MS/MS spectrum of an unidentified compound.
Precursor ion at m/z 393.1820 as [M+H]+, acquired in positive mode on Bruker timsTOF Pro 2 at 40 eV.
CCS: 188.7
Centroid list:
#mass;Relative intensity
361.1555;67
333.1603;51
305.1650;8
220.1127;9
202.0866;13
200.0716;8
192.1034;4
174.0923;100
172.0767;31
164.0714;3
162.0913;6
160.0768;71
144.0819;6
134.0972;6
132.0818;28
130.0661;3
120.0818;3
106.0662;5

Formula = C23H24N2O4
Smiles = COC(=O)c1cccc2c1CCCN2C(=O)Cc1ccc(N2CCCC2=O)cc1
